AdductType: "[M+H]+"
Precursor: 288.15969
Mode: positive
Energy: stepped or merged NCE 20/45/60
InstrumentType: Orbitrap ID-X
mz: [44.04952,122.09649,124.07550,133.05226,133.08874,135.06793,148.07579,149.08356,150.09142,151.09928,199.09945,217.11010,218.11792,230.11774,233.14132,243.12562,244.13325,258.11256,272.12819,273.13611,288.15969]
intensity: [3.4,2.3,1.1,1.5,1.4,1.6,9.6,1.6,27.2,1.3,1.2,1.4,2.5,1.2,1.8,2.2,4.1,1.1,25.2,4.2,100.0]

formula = C17H21NO3
class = Organoheterocyclic compounds > Pyrrolidines > Phenylpyrrolidines
smiles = COc1ccc(C23CCC(=O)C=C2N(C)CC3)cc1OC
name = D7-Mesembrenone
